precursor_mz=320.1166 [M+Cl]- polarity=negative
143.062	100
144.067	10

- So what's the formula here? C16H19N3O2
- Ion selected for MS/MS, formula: C16H19ClN3O2-
- Structure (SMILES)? O=C(NCC1(O)CCCC1)c1c[nH]c(-c2ccccc2)n1
- Which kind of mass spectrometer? Bruker timsTOF Pro 2
- Collision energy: 60 eV
- Collision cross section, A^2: 175.6
